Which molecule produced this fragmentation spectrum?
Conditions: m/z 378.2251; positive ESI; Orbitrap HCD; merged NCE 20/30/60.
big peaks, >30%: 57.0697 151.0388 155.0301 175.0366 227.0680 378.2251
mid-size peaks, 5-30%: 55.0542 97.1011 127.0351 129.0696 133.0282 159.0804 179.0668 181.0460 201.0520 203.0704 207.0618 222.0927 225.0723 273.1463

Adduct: [M+H]+
Neutral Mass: 377.2178
Precursor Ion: C19H31F3NO3+
Fragments: 227.0680 C12H10F3O+; 175.0366 C8H6F3O+; 57.0697 C4H9+
Diagnostic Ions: 57.0697 = butyl cation
Formula: C19H30F3NO3
Rdbe: 4
Groups: alcohol, primary amine, benzene ring, trifluoromethyl
Smiles: CCCCCCCOc1ccc(CCC(N)(CO)CO)cc1C(F)(F)F
Name: Amiselimod
